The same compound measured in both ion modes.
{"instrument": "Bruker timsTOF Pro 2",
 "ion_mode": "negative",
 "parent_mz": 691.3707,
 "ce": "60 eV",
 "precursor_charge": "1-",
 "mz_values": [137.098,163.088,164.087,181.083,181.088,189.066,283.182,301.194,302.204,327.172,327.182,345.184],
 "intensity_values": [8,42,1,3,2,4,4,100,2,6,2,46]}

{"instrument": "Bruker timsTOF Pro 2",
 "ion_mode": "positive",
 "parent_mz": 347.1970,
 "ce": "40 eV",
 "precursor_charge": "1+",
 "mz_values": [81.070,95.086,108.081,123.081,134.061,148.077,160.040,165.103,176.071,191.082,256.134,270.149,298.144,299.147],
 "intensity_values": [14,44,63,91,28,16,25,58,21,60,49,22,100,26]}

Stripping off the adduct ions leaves 346.1890 from 691.3707 as [2M-H]-; 346.1897 from 347.1970 as [M+H]+.
Q: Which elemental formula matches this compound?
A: C19H26N2O4
Q: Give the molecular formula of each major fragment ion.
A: from the [M+H]+ precursor, 298.144 C18H20NO3+, 191.082 C10H11N2O2+, 165.103 C9H13N2O+, 123.081 C8H11O+, 108.081 C7H10N+
Q: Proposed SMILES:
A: CNC(=O)c1ccc(C)c(NC(=O)CC2(CC(=O)O)CCCCC2)c1
